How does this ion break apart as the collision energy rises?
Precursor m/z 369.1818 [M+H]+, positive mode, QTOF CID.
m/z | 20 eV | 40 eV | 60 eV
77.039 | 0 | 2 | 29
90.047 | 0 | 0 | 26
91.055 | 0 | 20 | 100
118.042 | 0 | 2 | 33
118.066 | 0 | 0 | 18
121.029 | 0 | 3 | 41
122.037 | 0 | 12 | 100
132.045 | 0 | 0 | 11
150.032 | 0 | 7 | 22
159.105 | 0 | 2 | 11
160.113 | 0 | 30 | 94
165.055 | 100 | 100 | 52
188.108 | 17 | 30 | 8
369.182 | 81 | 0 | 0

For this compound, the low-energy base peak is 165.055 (C9H9O3+) and the high-energy base peak is 91.055 (C7H7+).
Q: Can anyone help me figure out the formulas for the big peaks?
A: 188.108 C12H14NO+, 165.055 C9H9O3+, 160.113 C11H14N+, 159.105 C11H13N+, 132.045 C8H6NO+, 122.037 C7H6O2+, 121.029 C7H5O2+, 118.066 C8H8N+
Q: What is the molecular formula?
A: C21H24N2O4
Q: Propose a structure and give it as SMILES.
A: c1ccc(C(=O)NCc2ccc(C(=O)N3CCCC3)cc2)c(OC)c1OC
